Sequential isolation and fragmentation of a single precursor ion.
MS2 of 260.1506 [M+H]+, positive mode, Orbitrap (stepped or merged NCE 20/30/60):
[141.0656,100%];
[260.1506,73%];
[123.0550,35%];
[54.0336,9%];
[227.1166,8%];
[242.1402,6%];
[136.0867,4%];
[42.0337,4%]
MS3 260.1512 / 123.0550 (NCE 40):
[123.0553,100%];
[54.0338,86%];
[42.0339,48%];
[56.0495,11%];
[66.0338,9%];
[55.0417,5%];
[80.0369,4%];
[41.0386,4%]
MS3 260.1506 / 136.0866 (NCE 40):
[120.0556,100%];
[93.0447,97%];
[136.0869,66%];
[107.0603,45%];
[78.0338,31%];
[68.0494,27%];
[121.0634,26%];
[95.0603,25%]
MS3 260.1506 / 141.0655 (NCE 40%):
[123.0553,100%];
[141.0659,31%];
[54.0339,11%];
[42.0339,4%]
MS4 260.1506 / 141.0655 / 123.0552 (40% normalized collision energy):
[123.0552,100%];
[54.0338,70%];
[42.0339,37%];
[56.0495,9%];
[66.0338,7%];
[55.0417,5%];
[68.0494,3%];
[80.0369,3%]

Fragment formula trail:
C13H18N5O+, minus C7H11N3 gives C6H7N2O+
C13H18N5O+, minus C6H8N2O gives C7H10N3+
formula	C13H17N5O
smiles	Cc1cc(C(=O)Nc2cccnc2N(C)C)nn1C
